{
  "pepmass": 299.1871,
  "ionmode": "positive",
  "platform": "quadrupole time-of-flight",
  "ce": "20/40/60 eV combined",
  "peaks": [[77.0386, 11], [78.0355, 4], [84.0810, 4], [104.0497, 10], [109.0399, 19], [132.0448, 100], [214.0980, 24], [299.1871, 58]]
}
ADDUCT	[M+H]+
NEUTRAL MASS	298.1794
FRAGMENTS	214.0980 C12H12N3O+; 132.0448 C8H6NO+; 109.0399 C5H5N2O+; 104.0497 C7H6N+; 84.0810 C5H10N+; 77.0386 C6H5+
NEUTRAL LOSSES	C5H11N (piperidine) to 214.0980
FORMULA	C17H22N4O
NAME	1-methyl-N-{3-[(piperidin-1-yl)methyl]phenyl}-1H-pyrazole-4-carboxamide
SMILES	Cn1cc(C(=O)Nc2cccc(CN3CCCCC3)c2)cn1
